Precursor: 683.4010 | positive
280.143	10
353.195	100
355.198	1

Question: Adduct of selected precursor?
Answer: [2M+Na]+
Question: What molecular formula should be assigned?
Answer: C18H26N4O2
Question: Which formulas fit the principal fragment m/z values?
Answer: 353.195 C18H26N4NaO2+, 280.143 C15H19N3NaO+
Question: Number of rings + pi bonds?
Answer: 8
Question: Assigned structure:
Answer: CCNC(=O)C1(NC(=O)c2cc(N3CCCC3)ccn2)CCCC1
Question: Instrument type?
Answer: Bruker timsTOF Pro 2
Question: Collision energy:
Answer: 20/40/60 eV combined
Question: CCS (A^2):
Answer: 266.8
